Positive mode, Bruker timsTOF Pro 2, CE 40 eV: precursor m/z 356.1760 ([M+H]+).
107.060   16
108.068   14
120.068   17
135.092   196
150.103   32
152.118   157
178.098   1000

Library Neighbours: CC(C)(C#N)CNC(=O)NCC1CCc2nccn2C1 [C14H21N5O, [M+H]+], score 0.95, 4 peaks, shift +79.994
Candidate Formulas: C20H22FN3O2 (-2.5 ppm), C15H25N5O3S (+2.6 ppm), C13H22FN9S (-4.4 ppm), C12H21N9O4 (-8.2 ppm); 46 CHNOPSFCl formulas within 10 ppm
Formula: C15H25N5O3S
Fragments: 178.098 C9H12N3O+, 152.118 C8H14N3+, 150.103 C8H12N3+, 135.092 C8H11N2+
Groups: sulfonamide, urea, piperidine, pyrrolidine, imidazole
Smiles: CS(=O)(=O)N1CCC(CNC(=O)N2CCC(c3ncc[nH]3)CC2)C1
